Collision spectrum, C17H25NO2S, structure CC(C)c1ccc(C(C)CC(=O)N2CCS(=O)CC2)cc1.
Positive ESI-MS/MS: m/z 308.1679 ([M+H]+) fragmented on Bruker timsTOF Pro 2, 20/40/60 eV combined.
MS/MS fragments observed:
data = {91.055: (10, "C7H7+"), 102.038: (6, "C4H8NS+"), 105.071: (17, "C8H9+"), 117.070: (7, "C9H9+"), 119.086: (9, "C9H11+"), 120.048: (100, "C4H10NOS+"), 129.071: (5, "C10H9+"), 132.094: (4, "C10H12+"), 147.081: (16, "C10H11O+"), 147.117: (80, "C11H15+"), 308.169: (27, "C17H26NO2S+")}
CCS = 178.4
